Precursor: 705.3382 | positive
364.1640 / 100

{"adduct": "[2M+Na]+", "formula": "C19H23N3O3", "instrument": "Bruker timsTOF Pro 2", "collision_energy": "20 eV", "ccs": "277.5"}
